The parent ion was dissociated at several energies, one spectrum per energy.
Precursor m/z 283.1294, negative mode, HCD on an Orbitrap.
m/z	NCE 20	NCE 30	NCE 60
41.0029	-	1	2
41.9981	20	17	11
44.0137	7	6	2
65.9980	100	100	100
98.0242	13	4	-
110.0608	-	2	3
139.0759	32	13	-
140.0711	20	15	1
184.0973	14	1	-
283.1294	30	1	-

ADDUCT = [M-H]-
FORMULA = C13H20N2O5
SMILES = COc1cc(C(=O)NC(CCO)C2CCOCC2)on1
